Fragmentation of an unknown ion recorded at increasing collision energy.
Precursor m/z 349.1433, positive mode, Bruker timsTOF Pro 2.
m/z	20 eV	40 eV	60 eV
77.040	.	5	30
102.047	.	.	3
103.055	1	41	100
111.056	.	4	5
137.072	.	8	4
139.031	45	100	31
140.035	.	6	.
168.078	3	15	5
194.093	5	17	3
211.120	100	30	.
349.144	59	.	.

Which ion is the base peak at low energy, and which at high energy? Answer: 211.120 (C9H15N4O2+) and 103.055 (C8H7+), respectively.
{"adduct": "[M+H]+", "fragments": "211.120 C9H15N4O2+; 194.093 C9H12N3O2+; 168.078 C7H10N3O2+; 139.031 C8H8Cl+; 103.055 C8H7+; 77.040 C6H5+", "formula": "C17H21ClN4O2", "smiles": "CC(c1ccccc1Cl)N1CCN(c2cc(=O)n(C)c(=O)[nH]2)CC1", "name": "6-{4-[1-(2-chlorophenyl)ethyl]piperazin-1-yl}-3-methyl-1,2,3,4-tetrahydropyrimidine-2,4-dione"}
